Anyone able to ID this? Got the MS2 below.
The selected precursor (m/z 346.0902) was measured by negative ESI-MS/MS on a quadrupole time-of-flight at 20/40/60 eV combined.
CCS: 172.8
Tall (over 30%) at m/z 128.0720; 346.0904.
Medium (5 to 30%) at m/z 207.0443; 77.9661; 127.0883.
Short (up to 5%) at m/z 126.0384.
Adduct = [M-H]-
Formula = C13H21N3O4S2
Smiles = CCc1cnc(CCNS(=O)(=O)N2CCC(C(=O)O)CC2)s1
